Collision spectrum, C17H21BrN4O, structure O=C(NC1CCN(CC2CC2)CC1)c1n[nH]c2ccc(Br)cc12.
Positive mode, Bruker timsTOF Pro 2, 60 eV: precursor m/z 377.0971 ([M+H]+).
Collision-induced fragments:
          m/e abundance (%)    assignment
=========================================
      222.951           100    C8H4BrN2O+
       84.082            38       C5H10N+
      138.128            23       C9H16N+
      110.098            13       C7H12N+
       96.082            11       C6H10N+
      167.946            11
       82.067             8        C5H8N+
      116.037             5       C7H4N2+
      194.958             3     C7H4BrN2+
      122.097             3       C8H12N+
      221.968             3     C8H5BrN3+
      166.949             2
Ion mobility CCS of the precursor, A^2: 183.0
